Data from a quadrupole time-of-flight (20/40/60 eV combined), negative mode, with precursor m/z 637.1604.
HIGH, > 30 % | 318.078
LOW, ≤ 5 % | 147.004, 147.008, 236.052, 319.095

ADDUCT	[2M-H]-
NEUTRAL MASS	319.0854
FORMULA	C14H16F3NO2S
SMILES	CCSC1CCC(NC(=O)c2cc(F)c(F)c(O)c2F)C1
